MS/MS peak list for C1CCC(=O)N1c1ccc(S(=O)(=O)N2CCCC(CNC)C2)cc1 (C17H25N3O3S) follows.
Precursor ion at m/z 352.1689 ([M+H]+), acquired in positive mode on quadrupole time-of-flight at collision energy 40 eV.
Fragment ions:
mz,intensity
82.0654,5
84.0812,5
96.0811,3
97.0889,4
98.0964,2
160.0765,100
162.0920,3
176.0711,54
188.0823,10
224.0385,85
321.1274,13
352.1701,16
